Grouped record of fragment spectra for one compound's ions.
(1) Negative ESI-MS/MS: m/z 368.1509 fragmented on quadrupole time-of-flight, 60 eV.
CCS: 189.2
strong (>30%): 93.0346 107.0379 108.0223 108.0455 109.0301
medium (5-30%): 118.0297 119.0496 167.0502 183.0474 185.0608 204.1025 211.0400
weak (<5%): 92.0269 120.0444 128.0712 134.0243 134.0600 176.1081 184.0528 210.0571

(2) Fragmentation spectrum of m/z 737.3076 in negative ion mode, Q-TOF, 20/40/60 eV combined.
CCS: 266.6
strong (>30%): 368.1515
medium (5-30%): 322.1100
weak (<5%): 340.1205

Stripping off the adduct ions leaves 369.1582 from 368.1509 as [M-H]-; 369.1574 from 737.3076 as [2M-H]-.
Q: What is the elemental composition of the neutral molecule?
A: C21H23NO5
Q: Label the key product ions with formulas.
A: from the [M-H]- precursor, 109.0301 C6H5O2-, 108.0455 C6H6NO-, 108.0223 C6H4O2-, 107.0379 C6H5NO-, 93.0346 C6H5O-
Q: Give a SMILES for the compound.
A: CCOc1ccccc1Oc1ccccc1C(=O)N1CCC(C(=O)O)CC1
Q: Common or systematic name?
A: 1-[2-(2-ethoxyphenoxy)benzoyl]piperidine-4-carboxylic acid
